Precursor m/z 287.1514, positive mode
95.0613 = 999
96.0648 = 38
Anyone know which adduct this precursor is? [M+H]+. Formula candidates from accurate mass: C9H20F2N4O4 (-4.0 ppm), C15H18N4O2 (+4.0 ppm), C12H22N4O2S (-7.8 ppm), C8H15FN10O (+9.4 ppm), C12H24F2O3S (+9.4 ppm); 23 CHNOPSFCl formulas within 10 ppm. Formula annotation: C15H18N4O2. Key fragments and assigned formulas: 95.0613 C5H7N2+. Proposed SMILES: COCCc1ccc2oc(NCc3cnn(C)c3)nc2c1. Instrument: Bruker timsTOF Pro 2. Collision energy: 40 eV. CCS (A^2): 170.7.
